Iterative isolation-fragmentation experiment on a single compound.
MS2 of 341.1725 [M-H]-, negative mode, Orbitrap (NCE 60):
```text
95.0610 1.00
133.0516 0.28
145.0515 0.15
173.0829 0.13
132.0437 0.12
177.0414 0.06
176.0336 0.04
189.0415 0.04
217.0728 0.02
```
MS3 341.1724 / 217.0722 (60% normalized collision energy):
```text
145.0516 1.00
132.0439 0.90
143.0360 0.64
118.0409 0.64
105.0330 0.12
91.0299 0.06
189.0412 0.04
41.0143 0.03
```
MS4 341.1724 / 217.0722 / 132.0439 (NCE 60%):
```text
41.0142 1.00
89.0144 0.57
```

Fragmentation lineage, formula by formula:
C17H21N6O2-, minus C7H12N2 gives C10H9N4O2-, minus C4H5O2 gives C6H4N4-
State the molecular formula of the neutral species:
C17H22N6O2
Molecular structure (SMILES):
CCn1c(NCCCn2nc(C)cc2C)nc2cc(C(=O)O)cnc21
Which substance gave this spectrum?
2-{[3-(3,5-dimethyl-1H-pyrazol-1-yl)propyl]amino}-3-ethyl-3H-imidazo[4,5-b]pyridine-6-carboxylic acid
